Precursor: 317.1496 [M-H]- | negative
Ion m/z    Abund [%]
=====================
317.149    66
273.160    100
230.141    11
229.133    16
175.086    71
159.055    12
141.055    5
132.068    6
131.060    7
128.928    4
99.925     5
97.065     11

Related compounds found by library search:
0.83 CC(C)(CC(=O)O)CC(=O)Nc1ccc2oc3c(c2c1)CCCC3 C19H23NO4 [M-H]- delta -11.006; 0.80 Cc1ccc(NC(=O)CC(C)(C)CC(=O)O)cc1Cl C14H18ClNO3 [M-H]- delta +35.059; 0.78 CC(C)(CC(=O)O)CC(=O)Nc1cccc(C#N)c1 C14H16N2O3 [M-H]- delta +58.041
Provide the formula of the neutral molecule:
C17H22N2O4
Compound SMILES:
c1cc(NC(=O)CC(C)(C)CC(=O)O)cc2c1N(C(C)=O)CC2
Which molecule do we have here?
5-[(1-acetyl-2,3-dihydro-1H-indol-5-yl)amino]-3,3-dimethyl-5-oxopentanoic acid
MS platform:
Orbitrap ID-X
Energy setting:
stepped or merged NCE 20/30/60
